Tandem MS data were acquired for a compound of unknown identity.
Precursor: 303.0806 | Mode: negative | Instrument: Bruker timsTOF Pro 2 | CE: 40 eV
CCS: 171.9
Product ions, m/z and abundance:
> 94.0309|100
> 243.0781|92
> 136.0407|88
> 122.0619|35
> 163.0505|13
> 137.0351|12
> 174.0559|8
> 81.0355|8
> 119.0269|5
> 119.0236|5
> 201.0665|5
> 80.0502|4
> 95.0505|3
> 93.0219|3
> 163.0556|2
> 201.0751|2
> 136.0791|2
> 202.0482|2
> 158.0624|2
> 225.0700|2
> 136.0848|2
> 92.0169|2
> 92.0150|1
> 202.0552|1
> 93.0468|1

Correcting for [M-H]-, the parent compound comes out at 303.0806 + 1.0073 = 304.0879 Da.
58 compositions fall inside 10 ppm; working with C15H16N2O3S (-0.9 ppm; RDBE 9).
Fragment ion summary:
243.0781 C13H11N2O3-, loss of C2H4S
174.0559 C10H8NO2-, loss of C5H7NOS
163.0505 C8H7N2O2-, loss of C7H8OS
137.0351 C6H5N2O2-, loss of C9H10OS
136.0407 C7H6NO2-, loss of C8H9NOS
122.0619 C7H8NO-, loss of C8H7NO2S
94.0309 C5H4NO-, loss of C10H11NO2S
Product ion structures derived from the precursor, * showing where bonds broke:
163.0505 *CCN(*)C(=O)c1cccnc1O
137.0351 *N(*)C(=O)c1cccnc1O
94.0309 *c1cccnc1O
Identified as Cc1ccc(C2CSCCN2C(=O)c2cccnc2O)o1 (molecular formula C15H16N2O3S).
